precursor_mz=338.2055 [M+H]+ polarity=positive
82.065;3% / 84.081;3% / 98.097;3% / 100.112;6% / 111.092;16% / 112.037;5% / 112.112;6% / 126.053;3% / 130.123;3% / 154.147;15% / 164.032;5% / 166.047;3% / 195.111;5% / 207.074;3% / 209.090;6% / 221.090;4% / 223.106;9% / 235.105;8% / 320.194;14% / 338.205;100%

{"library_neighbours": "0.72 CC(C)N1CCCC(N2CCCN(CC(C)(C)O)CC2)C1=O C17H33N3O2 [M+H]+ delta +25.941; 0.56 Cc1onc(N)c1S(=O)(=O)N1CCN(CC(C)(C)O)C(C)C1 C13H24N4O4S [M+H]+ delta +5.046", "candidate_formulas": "C17H30ClF2NO (-0.5 ppm), C15H26F3N3O2 (+1.5 ppm), C20H29ClFN (+2.9 ppm), C14H28FN3O5 (-9.1 ppm), C18H23N7 (-9.7 ppm); 25 CHNOPSFCl formulas within 10 ppm", "formula": "C15H26F3N3O2", "precursor_ion": "C15H27F3N3O2+", "fragments": "320.194 C15H25F3N3O+; 154.147 C9H18N2+; 111.092 C6H11N2+", "name": "3-[4-(2-hydroxy-2-methylpropyl)-1,4-diazepan-1-yl]-1-(2,2,2-trifluoroethyl)pyrrolidin-2-one", "smiles": "CC(C)(O)CN1CCCN(C2CCN(CC(F)(F)F)C2=O)CC1", "instrument": "Bruker timsTOF Pro 2", "collision_energy": "stepped 20/40/60 eV", "ccs": "169.1"}
